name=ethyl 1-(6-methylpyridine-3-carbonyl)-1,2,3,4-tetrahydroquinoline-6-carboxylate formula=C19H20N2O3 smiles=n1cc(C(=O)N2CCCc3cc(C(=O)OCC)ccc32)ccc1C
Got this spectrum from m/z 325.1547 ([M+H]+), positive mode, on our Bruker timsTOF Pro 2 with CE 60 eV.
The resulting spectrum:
<peaks>
92.050,1000
93.058,470
94.066,527
120.045,457
122.061,606
132.081,87
160.077,57
176.035,196
195.092,102
223.087,140
251.119,348
269.092,112
</peaks>
